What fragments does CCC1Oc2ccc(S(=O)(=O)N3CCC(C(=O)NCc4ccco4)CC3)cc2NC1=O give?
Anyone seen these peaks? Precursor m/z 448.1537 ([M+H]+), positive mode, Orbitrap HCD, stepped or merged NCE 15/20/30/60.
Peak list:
|mz|Relative intensity|assignment|
|-----|-----|-----|
|53.038|11|C4H5+|
|81.033|100|C5H5O+|
|82.065|3|C5H8N+|
|176.071|4|C10H10NO2+|
|192.065|3||
|194.081|8||
|204.076|4||
|240.032|5|C10H10NO4S+|
|323.106|5|C15H19N2O4S+|
|351.101|13|C16H19N2O5S+|
|366.111|4|C16H20N3O5S+|
|448.153|13|C21H26N3O6S+|
